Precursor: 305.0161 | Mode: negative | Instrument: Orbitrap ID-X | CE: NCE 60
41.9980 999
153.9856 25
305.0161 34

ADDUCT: [M-H]-
CANDIDATE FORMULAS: C13H11N2O3PS (+1.9 ppm), C11H12ClFN2O3S (-2.4 ppm), C8H6F3N6O2P (-2.7 ppm), C10H9F6O2P (-3.5 ppm), C11H9ClF6O (-4.0 ppm); 42 CHNOPSFCl formulas within 5 ppm
FORMULA: C11H12ClFN2O3S
FRAGMENTS: 41.9980 CNO-
SMILES: C1CCN(S(=O)(=O)NC(=O)c2ccc(F)c(Cl)c2)C1
